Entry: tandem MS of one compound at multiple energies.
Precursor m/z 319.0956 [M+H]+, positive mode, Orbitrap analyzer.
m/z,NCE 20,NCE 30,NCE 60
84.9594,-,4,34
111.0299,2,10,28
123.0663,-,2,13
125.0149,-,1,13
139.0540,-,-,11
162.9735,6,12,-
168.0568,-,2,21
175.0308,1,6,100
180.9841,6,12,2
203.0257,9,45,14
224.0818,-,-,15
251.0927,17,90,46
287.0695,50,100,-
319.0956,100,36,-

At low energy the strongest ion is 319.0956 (C15H16ClN4O2+), but at high energy 175.0308 (C11H8Cl+) outgrows it.
FORMULA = C15H15ClN4O2
SMILES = Clc1ccccc1C1C(C(=O)OC)=C(CC)N=C2N=CNN21
